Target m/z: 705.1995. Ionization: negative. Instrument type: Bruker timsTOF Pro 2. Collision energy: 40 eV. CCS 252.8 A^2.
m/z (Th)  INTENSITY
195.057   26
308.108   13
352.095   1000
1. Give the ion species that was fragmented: [2M-H]-
2. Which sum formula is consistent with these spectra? C17H20ClNO5
3. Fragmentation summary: 352.095 C17H19ClNO5-
4. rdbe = 8
